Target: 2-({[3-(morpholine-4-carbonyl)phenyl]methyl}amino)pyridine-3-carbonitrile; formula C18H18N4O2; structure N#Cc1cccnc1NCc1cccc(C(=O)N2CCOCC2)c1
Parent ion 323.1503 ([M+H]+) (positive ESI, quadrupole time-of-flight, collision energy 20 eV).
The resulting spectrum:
323.151 60 C18H19N4O2+
254.093 3
236.082 100 C14H10N3O+
204.103 8 C12H14NO2+
119.050 8 C8H7O+
CCS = 174.9
